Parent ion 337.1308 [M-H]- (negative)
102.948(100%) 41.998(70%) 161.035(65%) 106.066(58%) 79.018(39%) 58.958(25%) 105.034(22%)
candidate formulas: C10H20ClFN8O2 (-0.3 ppm), C18H18N4O3 (+0.6 ppm), C12H23ClF4N2O2 (-1.0 ppm), C15H22ClF3N2O (+2.4 ppm), C14H22F3N2O2P (+2.9 ppm); 27 CHNOPSFCl formulas within 5 ppm
formula: C18H18N4O3
precursor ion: C18H17N4O3-
diagnostic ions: 41.998 = cyanate
groups: urea; benzene ring; furan
smiles: Cc1cccc(NC(=O)NCCn2nc(-c3ccco3)ccc2=O)c1
instrument: Orbitrap ID-X
collision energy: NCE 60%
